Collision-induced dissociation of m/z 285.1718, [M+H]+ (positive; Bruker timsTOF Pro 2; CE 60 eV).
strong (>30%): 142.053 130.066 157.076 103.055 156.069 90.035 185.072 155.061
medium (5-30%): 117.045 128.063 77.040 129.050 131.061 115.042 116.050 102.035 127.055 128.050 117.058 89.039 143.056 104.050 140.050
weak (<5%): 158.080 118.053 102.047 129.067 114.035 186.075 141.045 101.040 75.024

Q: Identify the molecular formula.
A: C16H20N4O
Q: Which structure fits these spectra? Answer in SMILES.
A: Cc1cnn(-c2ccc(C(=O)N3CCCC(N)C3)cc2)c1
